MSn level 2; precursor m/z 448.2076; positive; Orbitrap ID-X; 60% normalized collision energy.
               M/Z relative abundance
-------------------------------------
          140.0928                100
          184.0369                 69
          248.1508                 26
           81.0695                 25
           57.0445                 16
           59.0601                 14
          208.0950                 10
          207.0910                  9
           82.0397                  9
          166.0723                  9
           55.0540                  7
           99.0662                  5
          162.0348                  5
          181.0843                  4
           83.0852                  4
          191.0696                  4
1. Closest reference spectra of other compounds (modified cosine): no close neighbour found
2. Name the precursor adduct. [M+H]+
3. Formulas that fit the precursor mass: C23H28ClF2N5 (+0.4 ppm), C21H24F3N7O (+2.0 ppm), C15H26FN9O6 (+2.9 ppm), C20H34NO8P (-4.2 ppm); 77 CHNOPSFCl formulas within 5 ppm
4. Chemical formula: C21H24F3N7O
5. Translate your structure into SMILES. CNc1nc(C)nc(NC2CCCC(C(=O)NCc3ccc(C#N)cc3C(F)(F)F)C2)n1
